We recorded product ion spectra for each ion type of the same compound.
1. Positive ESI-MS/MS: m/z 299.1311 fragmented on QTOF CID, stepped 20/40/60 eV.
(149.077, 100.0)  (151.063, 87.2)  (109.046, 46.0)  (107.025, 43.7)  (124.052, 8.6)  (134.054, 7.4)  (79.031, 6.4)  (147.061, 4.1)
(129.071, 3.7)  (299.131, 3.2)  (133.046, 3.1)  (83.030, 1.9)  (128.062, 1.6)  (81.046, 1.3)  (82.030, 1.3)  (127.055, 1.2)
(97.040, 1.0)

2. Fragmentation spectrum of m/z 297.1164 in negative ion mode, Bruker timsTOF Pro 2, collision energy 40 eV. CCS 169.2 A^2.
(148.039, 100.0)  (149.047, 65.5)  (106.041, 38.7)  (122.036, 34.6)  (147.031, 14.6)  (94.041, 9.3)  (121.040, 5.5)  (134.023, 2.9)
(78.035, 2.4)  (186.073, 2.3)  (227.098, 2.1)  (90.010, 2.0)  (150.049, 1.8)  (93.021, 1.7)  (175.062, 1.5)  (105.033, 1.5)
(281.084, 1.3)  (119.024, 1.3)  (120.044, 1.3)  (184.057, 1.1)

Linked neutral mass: 298.1238 from 299.1311 as [M+H]+, 298.1237 from 297.1164 as [M-H]-
Question: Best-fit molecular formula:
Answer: C16H15FN4O
Question: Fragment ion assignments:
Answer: from the [M-H]- precursor, 149.047 C6H5N4O-, 148.039 C6H4N4O-, 147.031 C6H3N4O-, 122.036 C5H4N3O-, 106.041 C5H4N3-
Question: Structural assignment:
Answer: Cc1noc2ncnc(NC3CCCc4cc(F)ccc43)c12
Question: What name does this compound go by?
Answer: N-(6-fluoro-1,2,3,4-tetrahydronaphthalen-1-yl)-3-methyl-[1,2]oxazolo[5,4-d]pyrimidin-4-amine
